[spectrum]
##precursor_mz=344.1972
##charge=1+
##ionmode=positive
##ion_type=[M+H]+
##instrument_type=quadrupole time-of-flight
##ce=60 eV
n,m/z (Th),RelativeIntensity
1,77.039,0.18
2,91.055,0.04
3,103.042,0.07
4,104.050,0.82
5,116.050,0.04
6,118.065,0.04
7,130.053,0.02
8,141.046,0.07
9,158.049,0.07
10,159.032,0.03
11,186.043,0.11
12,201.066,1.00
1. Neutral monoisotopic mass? 343.1896
2. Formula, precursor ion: C19H26N3O3+
3. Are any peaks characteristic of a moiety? 77.039 = phenyl
4. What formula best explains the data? C19H25N3O3
5. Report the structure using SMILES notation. COc1cn(-c2ccccc2)nc1C(=O)N1CCCC(C)(OC)CC1
6. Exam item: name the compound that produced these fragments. 4-methoxy-1-(4-methoxy-1-phenyl-1H-pyrazole-3-carbonyl)-4-methylazepane
